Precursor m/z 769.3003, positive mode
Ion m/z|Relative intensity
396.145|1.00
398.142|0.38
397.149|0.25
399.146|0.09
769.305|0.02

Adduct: [2M+Na]+
Formula: C20H24ClN3O2
Instrument: Bruker timsTOF Pro 2
Collision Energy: 20/40/60 eV combined
Ccs: 284.8
